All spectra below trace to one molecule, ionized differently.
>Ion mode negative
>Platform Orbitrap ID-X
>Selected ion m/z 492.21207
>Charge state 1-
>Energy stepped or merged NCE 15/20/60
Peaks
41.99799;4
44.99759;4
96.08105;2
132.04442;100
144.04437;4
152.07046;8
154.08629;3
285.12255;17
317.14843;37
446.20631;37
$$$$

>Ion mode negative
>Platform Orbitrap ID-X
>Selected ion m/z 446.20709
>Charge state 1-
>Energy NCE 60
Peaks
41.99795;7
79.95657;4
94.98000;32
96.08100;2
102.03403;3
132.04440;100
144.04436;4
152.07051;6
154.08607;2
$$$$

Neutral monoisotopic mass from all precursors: 447.2139 from 492.21207 as [M+HCOO]-; 447.2144 from 446.20709 as [M-H]-.
Question: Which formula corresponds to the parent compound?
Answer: C26H29N3O4
Question: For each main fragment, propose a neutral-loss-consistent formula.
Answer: from the [M-H]- precursor, 152.07051 C8H10NO2-, 144.04436 C9H6NO-, 132.04440 C8H6NO-, 41.99795 CNO-
Question: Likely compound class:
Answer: Organic acids and derivatives / Carboxylic acids and derivatives
Question: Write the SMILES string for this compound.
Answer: COC(=O)C(Cc1c[nH]c2ccccc12)NC(=O)C(CC(C)C)N1Cc2ccccc2C1=O
Question: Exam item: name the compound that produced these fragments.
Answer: EiM08-03966
